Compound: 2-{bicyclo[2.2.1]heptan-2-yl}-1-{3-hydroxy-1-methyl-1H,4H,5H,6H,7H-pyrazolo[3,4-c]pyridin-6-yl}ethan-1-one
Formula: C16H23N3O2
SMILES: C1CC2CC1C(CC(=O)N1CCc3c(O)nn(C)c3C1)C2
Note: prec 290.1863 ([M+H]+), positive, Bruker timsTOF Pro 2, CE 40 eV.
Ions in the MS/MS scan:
67.0547 152 C5H7+
95.0859 238 C7H11+
96.0452 90 C5H6NO+
109.1017 230 C8H13+
125.0715 527 C6H9N2O+
137.0714 314 C7H9N2O+
154.0981 431 C7H12N3O+
290.1869 999 C16H24N3O2+
CCS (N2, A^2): 179.6
